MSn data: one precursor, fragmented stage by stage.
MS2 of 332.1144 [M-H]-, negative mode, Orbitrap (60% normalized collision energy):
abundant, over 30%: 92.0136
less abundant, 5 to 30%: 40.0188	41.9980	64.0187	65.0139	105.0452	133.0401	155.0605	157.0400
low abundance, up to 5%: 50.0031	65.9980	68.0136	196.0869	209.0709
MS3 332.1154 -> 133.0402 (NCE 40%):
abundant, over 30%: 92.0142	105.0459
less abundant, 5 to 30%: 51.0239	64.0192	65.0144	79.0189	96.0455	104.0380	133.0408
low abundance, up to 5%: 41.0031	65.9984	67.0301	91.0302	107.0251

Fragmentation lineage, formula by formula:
C18H14N5O2- -(C11H9N3O)-> C7H5N2O-
1. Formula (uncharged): C18H15N5O2
2. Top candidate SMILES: Cc1ccn(-c2cccc(NC(=O)c3cc(-c4ccoc4)n[nH]3)c2)n1
